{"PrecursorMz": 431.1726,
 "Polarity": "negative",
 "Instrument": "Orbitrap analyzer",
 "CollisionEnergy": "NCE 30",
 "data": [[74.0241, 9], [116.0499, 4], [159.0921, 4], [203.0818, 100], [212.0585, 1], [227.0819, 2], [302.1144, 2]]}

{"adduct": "[M-H]-", "precursor_ion": "C24H23N4O4-", "diagnostic_ions": "74.0241 = glycinate", "formula": "C24H24N4O4", "rdbe": "15", "class": "Organic acids and derivatives > Carboxylic acids and derivatives", "smiles": "COc1ccc(-c2n[nH]c(C)c2CC(=O)NC(Cc2c[nH]c3ccccc23)C(=O)O)cc1"}
